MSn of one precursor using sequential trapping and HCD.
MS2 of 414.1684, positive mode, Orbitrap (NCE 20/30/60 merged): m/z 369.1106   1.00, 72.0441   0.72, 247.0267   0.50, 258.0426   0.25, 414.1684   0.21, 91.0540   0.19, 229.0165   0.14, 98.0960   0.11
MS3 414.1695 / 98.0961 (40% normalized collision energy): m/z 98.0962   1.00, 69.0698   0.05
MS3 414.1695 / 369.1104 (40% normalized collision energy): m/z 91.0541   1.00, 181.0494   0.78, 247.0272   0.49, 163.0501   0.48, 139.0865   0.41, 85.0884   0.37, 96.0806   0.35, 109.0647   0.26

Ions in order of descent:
C18H28N3O6S+, minus C12H16N2O6S gives C6H12N+
C18H28N3O6S+, minus C2H7N gives C16H21N2O6S+
Q: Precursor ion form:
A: [M+H]+
Q: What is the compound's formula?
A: C18H27N3O6S
Q: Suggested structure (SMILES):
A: COC(=O)c1ccc(OC)c(S(=O)(=O)NCC2CCN(C(=O)N(C)C)CC2)c1
